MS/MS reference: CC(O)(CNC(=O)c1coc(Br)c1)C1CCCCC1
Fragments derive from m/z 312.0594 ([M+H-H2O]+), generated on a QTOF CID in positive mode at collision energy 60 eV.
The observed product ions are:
# Large
116.9339 [C3H2Br+]	144.9286 [C4H2BrO+]	172.9236 [C5H2BrO2+]
# Medium
79.0550 [C6H7+]	81.0707 [C6H9+]
# Small
67.0545 [C5H7+]	118.9493 [C3H4Br+]
CCS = 166.4
